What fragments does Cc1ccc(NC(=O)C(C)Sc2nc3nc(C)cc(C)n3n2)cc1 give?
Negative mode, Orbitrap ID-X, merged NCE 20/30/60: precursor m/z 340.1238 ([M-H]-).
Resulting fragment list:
146.0588:35[C7H6N4-] 147.0667:93[C7H7N4-] 178.0310:36 179.0389:58[C7H7N4S-] 252.1245:100 340.1242:81
